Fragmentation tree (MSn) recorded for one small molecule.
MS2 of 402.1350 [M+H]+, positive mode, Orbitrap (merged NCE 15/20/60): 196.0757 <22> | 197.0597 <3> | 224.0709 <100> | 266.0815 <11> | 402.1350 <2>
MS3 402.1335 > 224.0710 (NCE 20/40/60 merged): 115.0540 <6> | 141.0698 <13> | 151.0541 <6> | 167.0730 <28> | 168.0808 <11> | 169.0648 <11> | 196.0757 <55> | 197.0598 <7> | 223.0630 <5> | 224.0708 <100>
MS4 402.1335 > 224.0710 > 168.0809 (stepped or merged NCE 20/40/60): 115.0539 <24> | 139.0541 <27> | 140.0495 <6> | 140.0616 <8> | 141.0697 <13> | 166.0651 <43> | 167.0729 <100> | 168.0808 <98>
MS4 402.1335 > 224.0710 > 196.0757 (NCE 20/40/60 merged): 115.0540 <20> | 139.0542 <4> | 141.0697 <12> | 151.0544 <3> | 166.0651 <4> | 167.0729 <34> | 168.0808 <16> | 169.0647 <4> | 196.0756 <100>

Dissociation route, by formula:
C24H20NO5+ -(C10H10O3)-> C14H10NO2+ -(C2O2)-> C12H10N+
C24H20NO5+ -(C10H10O3)-> C14H10NO2+ -(CO)-> C13H10NO+
Formula: C24H19NO5
Smiles: CC(=O)Oc1ccc(C2(c3ccc(OC(C)=O)cc3)C(=O)Nc3ccccc32)cc1
Name: Oxyphenisatin acetate
